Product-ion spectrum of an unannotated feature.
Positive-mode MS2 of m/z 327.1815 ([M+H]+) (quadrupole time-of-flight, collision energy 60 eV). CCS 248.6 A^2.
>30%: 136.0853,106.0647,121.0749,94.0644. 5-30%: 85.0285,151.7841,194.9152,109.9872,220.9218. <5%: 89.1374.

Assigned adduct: [M+H]+. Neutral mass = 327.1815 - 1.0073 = 326.1742 Da.
The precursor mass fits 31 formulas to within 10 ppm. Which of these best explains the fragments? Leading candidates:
C18H22N4O2 -0.2 ppm, 91%
C15H23FN4O3 -3.7 ppm, 92%
C16H27N2O3P -5.2 ppm, 92%
Coverage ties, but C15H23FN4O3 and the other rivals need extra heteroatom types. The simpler C18H22N4O2 is right (-0.2 ppm; RDBE 10).
Product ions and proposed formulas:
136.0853 C7H10N3+, loss of C11H13NO2
121.0749 C7H9N2+, loss of C11H14N2O2
106.0647 C7H8N+, loss of C11H15N3O2
94.0644 C6H8N+, loss of C12H15N3O2
85.0285 C4H5O2+, loss of C14H18N4
Observed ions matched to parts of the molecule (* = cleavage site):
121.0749 *c1ccc(N(C)C)nc1
94.0644 *Cc1ccc(*)nc1
We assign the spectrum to N-{[6-(dimethylamino)pyridin-3-yl]methyl}-2,3,4,5-tetrahydro-1,4-benzoxazepine-5-carboxamide, formula C18H22N4O2, SMILES N1CCOc2ccccc2C1C(=O)NCc1ccc(N(C)C)nc1.
